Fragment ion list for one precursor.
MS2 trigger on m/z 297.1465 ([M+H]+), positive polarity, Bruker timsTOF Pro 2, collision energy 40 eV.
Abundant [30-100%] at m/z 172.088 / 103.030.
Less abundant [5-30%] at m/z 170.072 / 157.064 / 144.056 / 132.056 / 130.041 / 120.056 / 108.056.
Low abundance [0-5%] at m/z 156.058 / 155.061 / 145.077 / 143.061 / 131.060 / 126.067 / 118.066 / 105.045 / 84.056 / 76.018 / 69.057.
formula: C15H16N6O
smiles: CC(=O)Nc1ccn(C2CCN(c3cccc(C#N)n3)C2)n1
